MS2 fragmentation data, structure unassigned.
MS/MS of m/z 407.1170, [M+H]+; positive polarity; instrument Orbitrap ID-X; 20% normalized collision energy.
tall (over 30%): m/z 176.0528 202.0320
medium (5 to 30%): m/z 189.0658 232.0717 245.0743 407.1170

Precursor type [M+H]+; M(neutral) = 407.1170 - 1.0073 = 406.1097 Da.
Formula: C21H18N4O3S, -0.6 ppm, RDBE 15 (one of 96 candidates at 5 ppm).
Explained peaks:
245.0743 C13H13N2OS+, loss of C8H6N2O2
232.0717 C11H10N3O3+, loss of C10H9NS
202.0320 C11H8NOS+, loss of C10H11N3O2
189.0658 C10H9N2O2+, loss of C11H10N2OS
176.0528 C10H10NS+, loss of C11H9N3O3
Cleavage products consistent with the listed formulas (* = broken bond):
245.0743 *CCNC(=O)c1sc(-c2ccccc2)nc1C
232.0717 *C(=O)NCCn1nc(-c2ccco2)ccc1=O
202.0320 *C(=O)c1sc(-c2ccccc2)nc1C
189.0658 *CCn1nc(-c2ccco2)ccc1=O
Taken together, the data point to Cc1nc(-c2ccccc2)sc1C(=O)NCCn1nc(-c2ccco2)ccc1=O (C21H18N4O3S).
